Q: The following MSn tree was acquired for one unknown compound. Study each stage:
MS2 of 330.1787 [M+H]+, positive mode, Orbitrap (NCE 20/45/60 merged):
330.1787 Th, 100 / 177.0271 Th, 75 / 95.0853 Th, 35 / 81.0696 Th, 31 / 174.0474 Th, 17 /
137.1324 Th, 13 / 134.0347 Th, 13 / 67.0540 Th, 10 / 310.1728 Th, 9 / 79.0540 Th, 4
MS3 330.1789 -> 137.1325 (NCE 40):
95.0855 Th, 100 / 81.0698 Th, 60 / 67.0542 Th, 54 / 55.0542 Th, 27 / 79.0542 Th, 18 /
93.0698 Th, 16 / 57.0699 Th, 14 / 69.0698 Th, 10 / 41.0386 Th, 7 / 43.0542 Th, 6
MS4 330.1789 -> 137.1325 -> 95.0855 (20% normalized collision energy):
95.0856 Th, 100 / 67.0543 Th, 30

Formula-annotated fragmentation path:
C16H23F3N3O+ -(C6H6F3N3O)-> C10H17+ -(C3H6)-> C7H11+
{"formula": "C16H22F3N3O", "smiles": "Cn1ncc(C(=O)N2CC3(C)CC2CC(C)(C)C3)c1C(F)(F)F"}
